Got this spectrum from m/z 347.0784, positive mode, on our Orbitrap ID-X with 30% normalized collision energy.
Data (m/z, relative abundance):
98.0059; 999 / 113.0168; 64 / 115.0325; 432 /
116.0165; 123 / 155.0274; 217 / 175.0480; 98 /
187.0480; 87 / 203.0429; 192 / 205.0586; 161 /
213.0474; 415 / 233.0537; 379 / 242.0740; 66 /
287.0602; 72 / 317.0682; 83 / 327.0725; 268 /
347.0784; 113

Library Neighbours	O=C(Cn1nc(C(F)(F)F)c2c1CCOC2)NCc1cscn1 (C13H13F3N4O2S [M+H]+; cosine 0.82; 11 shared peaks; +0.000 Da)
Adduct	[M+H]+
Candidate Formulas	C13H13F3N4O2S (0.0 ppm), C12H24Cl2N2OS2 (+1.2 ppm), C18H16ClFN2S (+1.3 ppm), C9H17Cl2FN6O3 (-3.5 ppm), C16H7FN8O (-4.5 ppm); 54 CHNOPSFCl formulas within 5 ppm
Formula	C13H13F3N4O2S
Fragments	213.0474 C9H7F2N2O2+; 115.0325 C4H7N2S+; 98.0059 C4H4NS+
Rdbe	8
Smiles	O=C(Cn1nc(C(F)(F)F)c2c1CCOC2)NCc1nccs1
